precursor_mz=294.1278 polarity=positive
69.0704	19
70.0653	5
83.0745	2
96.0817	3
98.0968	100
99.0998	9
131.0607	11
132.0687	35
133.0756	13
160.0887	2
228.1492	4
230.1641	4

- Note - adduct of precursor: [M+H]+
- Candidate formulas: C14H19N3O2S (+2.5 ppm), C11H17F2N3O4 (+6.2 ppm), C9H17F2N7S (-9.9 ppm); 27 CHNOPSFCl formulas within 10 ppm
- From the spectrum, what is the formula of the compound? C14H19N3O2S
- Neutral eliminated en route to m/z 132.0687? C6H12NO2S
- Write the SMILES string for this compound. O=S(=O)(N1CCC(C)CC1)n1c(C)nc2ccccc21
- MS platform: Bruker timsTOF Pro 2
- Energy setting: 40 eV
- CCS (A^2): 162.2
